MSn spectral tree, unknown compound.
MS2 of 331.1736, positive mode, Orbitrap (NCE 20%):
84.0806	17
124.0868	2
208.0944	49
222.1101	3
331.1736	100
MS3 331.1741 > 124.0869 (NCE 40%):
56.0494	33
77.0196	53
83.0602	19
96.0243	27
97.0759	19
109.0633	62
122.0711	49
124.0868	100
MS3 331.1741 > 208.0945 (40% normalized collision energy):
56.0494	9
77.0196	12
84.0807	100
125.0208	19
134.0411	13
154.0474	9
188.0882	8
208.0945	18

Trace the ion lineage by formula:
C15H22F3N4O+ -(C9H12F3NO)-> C6H10N3+
C15H22F3N4O+ -(C6H9N3)-> C9H13F3NO+
Which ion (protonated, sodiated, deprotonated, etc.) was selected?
[M+H]+
Based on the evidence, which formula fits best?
C15H21F3N4O
Putative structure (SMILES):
Cc1cnc(N(C)C2CCCN(C(=O)CCC(F)(F)F)C2)nc1
